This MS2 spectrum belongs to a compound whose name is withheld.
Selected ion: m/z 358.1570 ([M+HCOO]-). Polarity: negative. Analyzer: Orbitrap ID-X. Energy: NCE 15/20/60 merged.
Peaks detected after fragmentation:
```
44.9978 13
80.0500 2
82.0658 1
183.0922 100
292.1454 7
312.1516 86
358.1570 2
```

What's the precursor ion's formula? C19H21FN3O3-
Assign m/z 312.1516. C18H19FN3O-
Characteristic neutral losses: CH2O2 (formic acid from the adduct) to 312.1516
Determine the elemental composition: C18H20FN3O
Groups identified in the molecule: urea; benzene ring; pyridine
In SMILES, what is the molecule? Cc1cc(NC(=O)NC2CC(C)(F)C2)ccc1-c1ccncc1
